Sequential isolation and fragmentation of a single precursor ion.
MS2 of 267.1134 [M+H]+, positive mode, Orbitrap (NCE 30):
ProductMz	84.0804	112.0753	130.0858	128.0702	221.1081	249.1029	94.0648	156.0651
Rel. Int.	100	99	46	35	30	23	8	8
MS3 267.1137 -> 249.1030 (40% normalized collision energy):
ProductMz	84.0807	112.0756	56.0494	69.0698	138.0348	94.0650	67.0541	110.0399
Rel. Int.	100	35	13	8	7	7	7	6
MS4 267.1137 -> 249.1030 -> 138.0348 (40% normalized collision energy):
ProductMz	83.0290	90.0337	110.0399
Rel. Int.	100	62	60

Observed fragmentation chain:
C13H16FN2O3+ -(H2O)-> C13H14FN2O2+ -(C6H9NO)-> C7H5FNO+
Q: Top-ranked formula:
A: C13H15FN2O3
Q: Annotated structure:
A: O=C(O)C1CCCN(C(=O)Nc2ccccc2F)C1
